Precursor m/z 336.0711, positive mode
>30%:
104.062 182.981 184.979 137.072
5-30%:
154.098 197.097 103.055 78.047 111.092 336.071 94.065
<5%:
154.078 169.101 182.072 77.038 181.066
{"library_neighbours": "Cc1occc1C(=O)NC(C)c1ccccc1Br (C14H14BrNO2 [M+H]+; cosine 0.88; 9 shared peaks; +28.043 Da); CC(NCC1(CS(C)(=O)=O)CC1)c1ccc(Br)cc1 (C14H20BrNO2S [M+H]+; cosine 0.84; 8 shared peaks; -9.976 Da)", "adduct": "[M+H]+", "neutral_mass": "335.0633", "formula": "C15H18BrN3O", "smiles": "CC(NC(=O)N1CCC(C#N)CC1)c1ccc(Br)cc1", "instrument": "Bruker timsTOF Pro 2", "collision_energy": "stepped 20/40/60 eV", "ccs": "173.8"}
